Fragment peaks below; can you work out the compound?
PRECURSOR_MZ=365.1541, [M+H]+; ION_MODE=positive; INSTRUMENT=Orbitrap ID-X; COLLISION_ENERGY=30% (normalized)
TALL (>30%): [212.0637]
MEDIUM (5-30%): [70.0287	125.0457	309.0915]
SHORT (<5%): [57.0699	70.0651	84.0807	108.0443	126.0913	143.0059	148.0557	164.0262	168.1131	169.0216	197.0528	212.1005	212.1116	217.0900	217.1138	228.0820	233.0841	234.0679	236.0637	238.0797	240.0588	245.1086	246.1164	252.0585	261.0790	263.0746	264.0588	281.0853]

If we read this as [M+H]+, the neutral should be 365.1541 - 1.0073 = 364.1468 Da.
Formula: C18H22ClFN4O, +0.6 ppm, RDBE 9 (one of 45 candidates at 5 ppm).
Main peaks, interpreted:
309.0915 C14H15ClFN4O+, loss of butene (C4H8)
212.0637 C11H12ClFN+, loss of C7H11N3O
143.0059 C7H5ClF+, loss of C11H18N4O
125.0457 C4H5N4O+, loss of C14H18ClF
70.0287 C3H4NO+, loss of C15H19ClFN3
Formula C18H22ClFN4O - structure CC(C)(C)n1cc(C(=O)N2CCCC2Cc2c(F)cccc2Cl)nn1.
